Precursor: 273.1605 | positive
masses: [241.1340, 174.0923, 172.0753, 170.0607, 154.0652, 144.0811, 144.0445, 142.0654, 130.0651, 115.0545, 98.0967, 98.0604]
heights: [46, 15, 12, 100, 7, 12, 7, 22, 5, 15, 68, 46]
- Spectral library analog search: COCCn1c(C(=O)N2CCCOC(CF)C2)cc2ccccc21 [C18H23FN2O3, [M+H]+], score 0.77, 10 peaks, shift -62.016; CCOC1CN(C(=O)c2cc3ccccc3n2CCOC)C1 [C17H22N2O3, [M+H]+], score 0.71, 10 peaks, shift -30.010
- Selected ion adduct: [M+H]+
- Which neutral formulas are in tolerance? C11H23F3N2S (-0.7 ppm), C16H20N2O2 (+2.7 ppm), C11H21ClN6 (+5.9 ppm); 14 CHNOPSFCl formulas within 10 ppm
- MolecularFormula: C16H20N2O2
- formula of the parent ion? C16H21N2O2+
- What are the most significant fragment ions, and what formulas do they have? 241.1340 C15H17N2O+, 170.0607 C11H8NO+, 98.0604 C5H8NO+
- Name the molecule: 1-(2-methoxyethyl)-2-(pyrrolidine-1-carbonyl)-1H-indole
- Structure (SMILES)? c1cccc2c1cc(C(=O)N1CCCC1)n2CCOC
- Instrument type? Bruker timsTOF Pro 2
- CE: 40 eV
- CCS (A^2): 162.2
